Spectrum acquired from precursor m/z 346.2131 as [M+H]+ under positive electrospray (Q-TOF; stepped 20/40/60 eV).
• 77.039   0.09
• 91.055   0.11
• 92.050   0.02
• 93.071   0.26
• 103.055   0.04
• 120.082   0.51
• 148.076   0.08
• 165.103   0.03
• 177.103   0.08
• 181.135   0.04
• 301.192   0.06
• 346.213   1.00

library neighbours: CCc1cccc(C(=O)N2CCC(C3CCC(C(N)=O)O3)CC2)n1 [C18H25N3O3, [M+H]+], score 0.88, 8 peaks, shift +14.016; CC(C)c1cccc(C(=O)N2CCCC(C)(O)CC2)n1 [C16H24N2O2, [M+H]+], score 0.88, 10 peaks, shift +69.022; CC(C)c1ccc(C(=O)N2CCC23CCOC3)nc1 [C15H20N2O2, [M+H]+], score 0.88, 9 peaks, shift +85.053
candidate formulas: C14H30F3N3OS (-1.0 ppm), C10H29FN7O3P (+1.4 ppm), C19H27N3O3 (+1.7 ppm), C16H31N3O3S (-8.1 ppm), C16H28F5NO (-9.5 ppm); 27 CHNOPSFCl formulas within 10 ppm
formula: C19H27N3O3
precursor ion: C19H28N3O3+
fragments: 177.103 C10H13N2O+, 120.082 C8H10N+, 93.071 C7H9+, 91.055 C7H7+, 77.039 C6H5+
smiles: CC(C)c1cccc(C(=O)N2CCC(C3CCC(C(N)=O)O3)CC2)n1
